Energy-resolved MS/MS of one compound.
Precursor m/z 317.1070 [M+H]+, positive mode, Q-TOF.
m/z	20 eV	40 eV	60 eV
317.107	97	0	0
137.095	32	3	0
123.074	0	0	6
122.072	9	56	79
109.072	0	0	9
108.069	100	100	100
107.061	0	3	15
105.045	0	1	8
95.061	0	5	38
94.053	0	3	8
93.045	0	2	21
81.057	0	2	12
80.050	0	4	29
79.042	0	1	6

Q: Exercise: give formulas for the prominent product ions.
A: 122.072 C6H8N3+; 108.069 C6H8N2+; 107.061 C6H7N2+; 95.061 C5H7N2+; 93.045 C5H5N2+; 80.050 C5H6N+
Q: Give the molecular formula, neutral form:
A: C15H16N4O2S
Q: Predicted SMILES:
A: Cc1cc(C#N)ccc1S(=O)(=O)Nc1cnccc1N(C)C
